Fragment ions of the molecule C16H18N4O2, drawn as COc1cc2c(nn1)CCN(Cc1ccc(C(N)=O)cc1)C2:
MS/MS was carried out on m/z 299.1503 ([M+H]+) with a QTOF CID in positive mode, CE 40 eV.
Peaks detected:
high (over 30%): 106.066	134.061	150.067
mid (5 to 30%): 137.072	165.090	151.088	105.035	164.082	77.040
low (up to 5%): 282.124	118.067	123.056
